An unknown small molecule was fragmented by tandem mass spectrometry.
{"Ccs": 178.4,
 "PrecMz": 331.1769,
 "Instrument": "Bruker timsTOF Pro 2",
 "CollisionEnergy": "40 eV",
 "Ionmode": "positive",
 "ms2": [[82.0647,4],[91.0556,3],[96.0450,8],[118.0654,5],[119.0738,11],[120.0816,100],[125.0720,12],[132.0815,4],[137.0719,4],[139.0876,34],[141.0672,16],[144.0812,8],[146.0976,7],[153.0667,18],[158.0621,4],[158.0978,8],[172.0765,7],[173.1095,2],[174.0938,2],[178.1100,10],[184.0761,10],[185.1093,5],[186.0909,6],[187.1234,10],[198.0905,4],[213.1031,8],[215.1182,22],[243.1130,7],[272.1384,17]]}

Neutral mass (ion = [M+H]+): 331.1769 - 1.0073 = 330.1696 Da.
Formula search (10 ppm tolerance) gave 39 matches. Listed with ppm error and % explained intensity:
C17H22N4O3 +1.3 ppm, 100%
C11H23N8O2P +4.4 ppm, 97%
C10H19FN10O2 +6.0 ppm, 100%
C13H18N10O +9.4 ppm, 96%
Fragment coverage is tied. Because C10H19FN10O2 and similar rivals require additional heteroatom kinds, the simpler C17H22N4O3 is chosen (+1.3 ppm; RDBE 9).
How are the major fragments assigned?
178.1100 C10H14N2O+, loss of C7H9N2O2
172.0765 C11H10NO+, loss of C6H13N3O2
158.0978 C11H12N+, loss of C6H11N3O3
153.0667 C7H9N2O2+, loss of C10H14N2O
144.0812 C10H10N+, loss of C7H13N3O3
141.0672 C6H9N2O2+, loss of C11H14N2O
125.0720 C6H9N2O+, loss of C11H14N2O2
120.0816 C8H10N+, loss of C9H13N3O3
119.0738 C8H9N+, loss of C9H14N3O3
Cleavage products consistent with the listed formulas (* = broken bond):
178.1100 *N(CCC(N)=O)c1cccc(C)c1
172.0765 *CN(CCC(*)=O)c1cccc(C)c1
153.0667 *Cc1cc(=O)n(C)c(=O)n1C
144.0812 *CCN(C*)c1cccc(C)c1
All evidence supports C17H22N4O3 with the connectivity Cc1cccc(N(CCC(N)=O)Cc2cc(=O)n(C)c(=O)n2C)c1.
